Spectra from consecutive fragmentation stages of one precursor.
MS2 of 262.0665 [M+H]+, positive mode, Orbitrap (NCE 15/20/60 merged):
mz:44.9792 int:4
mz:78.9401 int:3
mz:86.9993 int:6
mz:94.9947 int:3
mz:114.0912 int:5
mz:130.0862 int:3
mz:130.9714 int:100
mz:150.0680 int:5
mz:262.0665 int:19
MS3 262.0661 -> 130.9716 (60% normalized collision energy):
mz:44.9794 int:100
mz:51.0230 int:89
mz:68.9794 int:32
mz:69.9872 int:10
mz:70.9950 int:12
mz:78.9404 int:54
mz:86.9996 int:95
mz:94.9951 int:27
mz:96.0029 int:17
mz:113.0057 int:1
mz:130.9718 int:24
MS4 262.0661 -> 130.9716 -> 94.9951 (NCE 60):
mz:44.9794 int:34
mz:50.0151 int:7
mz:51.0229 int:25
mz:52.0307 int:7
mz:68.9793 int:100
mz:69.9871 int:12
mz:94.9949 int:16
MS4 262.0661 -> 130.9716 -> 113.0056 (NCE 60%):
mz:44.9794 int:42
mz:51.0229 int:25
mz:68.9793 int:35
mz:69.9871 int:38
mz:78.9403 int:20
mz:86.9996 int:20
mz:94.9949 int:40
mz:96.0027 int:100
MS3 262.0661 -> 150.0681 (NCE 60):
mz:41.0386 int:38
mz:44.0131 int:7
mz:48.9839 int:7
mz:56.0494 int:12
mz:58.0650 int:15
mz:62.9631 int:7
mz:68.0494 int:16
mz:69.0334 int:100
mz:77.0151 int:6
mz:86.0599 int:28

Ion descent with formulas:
C11H17ClNO2S+ -(C6H13NO2)-> C5H4ClS+ -(ClH)-> C5H3S+
1. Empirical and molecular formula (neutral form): C11H16ClNO2S
2. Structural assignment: CCN(CCCC(=O)O)Cc1ccc(Cl)s1
